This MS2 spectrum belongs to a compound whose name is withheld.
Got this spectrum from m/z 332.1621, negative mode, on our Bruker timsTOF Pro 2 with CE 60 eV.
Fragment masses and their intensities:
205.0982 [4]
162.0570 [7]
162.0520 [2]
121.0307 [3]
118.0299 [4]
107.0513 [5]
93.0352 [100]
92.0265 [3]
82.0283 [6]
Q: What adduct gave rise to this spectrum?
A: [M-H]-
Q: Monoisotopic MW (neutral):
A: 333.1689
Q: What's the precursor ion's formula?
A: C17H22N3O4-
Q: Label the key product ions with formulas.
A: 162.0570 C9H8NO2-, 93.0352 C6H5O-, 82.0283 C4H4NO-
Q: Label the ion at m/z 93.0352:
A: C6H5O-
Q: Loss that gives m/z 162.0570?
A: C8H14N2O2
Q: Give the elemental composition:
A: C17H23N3O4
Q: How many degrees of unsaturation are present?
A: 8
Q: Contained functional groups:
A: amide; phenol; tertiary amine; benzene ring; piperazine; morpholine
Q: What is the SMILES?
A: O=C(CN1CCOCC1)N1CCN(C(=O)c2ccccc2O)CC1
